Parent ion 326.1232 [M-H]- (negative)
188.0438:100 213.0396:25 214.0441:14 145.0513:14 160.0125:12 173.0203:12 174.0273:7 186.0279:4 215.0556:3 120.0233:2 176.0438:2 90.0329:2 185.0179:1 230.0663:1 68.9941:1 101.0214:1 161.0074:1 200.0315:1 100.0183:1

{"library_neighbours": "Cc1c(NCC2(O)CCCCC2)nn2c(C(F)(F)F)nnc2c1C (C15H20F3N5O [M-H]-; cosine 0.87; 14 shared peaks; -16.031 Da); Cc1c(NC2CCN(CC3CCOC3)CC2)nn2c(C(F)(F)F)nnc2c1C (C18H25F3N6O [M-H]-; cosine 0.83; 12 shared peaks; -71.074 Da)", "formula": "C14H16F3N5O", "precursor_ion": "C14H15F3N5O-", "groups": "alcohol; trifluoromethyl", "smiles": "Cc1c(NC2C=CC(CO)C2)nn2c(C(F)(F)F)nnc2c1C", "instrument": "Bruker timsTOF Pro 2", "collision_energy": "60 eV", "ccs": "192.6"}
